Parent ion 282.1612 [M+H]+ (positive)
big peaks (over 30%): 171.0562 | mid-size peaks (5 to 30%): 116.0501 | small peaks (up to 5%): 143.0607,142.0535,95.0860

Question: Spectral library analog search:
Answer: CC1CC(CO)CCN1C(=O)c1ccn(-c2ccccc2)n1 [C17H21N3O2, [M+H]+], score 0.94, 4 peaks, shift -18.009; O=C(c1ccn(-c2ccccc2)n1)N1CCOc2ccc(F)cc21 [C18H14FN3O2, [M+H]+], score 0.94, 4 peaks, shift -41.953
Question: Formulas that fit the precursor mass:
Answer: C7H20FN9S (-2.6 ppm), C9H21ClFN7 (+2.9 ppm), C17H19N3O (+4.0 ppm), C11H21F2N3O3 (-4.2 ppm), C9H23N5O3S (+6.3 ppm); 14 CHNOPSFCl formulas within 10 ppm
Question: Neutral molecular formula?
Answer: C17H19N3O
Question: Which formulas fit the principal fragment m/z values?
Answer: 171.0562 C10H7N2O+, 142.0535 C9H6N2+
Question: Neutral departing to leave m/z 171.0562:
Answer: C7H13N
Question: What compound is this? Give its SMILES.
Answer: O=C(c1ccn(-c2ccccc2)n1)N1CCCC12CCC2
Question: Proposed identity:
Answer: 5-(1-phenyl-1H-pyrazole-3-carbonyl)-5-azaspiro[3.4]octane
Question: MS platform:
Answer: Bruker timsTOF Pro 2
Question: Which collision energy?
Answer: 40 eV
